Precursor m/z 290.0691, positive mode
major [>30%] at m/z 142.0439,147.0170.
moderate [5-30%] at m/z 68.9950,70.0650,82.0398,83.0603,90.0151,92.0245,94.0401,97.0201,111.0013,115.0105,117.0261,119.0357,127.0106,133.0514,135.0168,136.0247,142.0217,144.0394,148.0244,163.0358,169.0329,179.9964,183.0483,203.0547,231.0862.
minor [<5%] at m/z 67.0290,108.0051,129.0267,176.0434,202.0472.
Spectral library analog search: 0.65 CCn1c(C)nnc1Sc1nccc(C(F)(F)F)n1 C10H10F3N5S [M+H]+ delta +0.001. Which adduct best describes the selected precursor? [M+H]+. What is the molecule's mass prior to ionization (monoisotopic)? 289.0609. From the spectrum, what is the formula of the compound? C10H10F3N5S. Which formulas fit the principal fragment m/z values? 147.0170 C5H2F3N2+, 142.0439 C5H8N3S+, 111.0013 C4H3N2S+. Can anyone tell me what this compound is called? 2-[(5-ethyl-4-methyl-4H-1,2,4-triazol-3-yl)sulfanyl]-4-(trifluoromethyl)pyrimidine. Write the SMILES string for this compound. c1(Sc2nnc(CC)n2C)nccc(C(F)(F)F)n1. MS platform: Bruker timsTOF Pro 2. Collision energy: 60 eV. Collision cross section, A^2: 154.8.
